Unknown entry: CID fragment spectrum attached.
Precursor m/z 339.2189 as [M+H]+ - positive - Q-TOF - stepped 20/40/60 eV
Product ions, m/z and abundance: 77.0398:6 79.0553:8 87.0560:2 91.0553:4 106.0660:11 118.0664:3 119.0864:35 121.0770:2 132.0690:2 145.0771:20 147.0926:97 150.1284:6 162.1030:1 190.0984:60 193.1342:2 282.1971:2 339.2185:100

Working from [M+H]+: M = 339.2189 - 1.0073 = 338.2116 Da.
Taking C20H26N4O from the 24 candidates at 10 ppm (+2.8 ppm error, RDBE 10).
Key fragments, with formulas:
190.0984 C10H12N3O+, loss of C10H15N
150.1284 C10H16N+, loss of C10H11N3O
147.0926 C9H11N2+, loss of C11H16N2O
145.0771 C9H9N2+, loss of C11H18N2O
119.0864 C9H11+, loss of C11H16N4O
106.0660 C7H8N+, loss of C13H19N3O
91.0553 C7H7+, loss of C13H20N4O; benzyl/tropylium
77.0398 C6H5+, loss of C14H22N4O; phenyl
Hit: 3-[(2,6-dimethylphenyl)methyl]-3-methyl-1-(2-methyl-5,6,7,8-tetrahydroquinazolin-5-yl)urea, C20H26N4O, Cc1ncc2c(n1)CCCC2NC(=O)N(C)Cc1c(C)cccc1C
No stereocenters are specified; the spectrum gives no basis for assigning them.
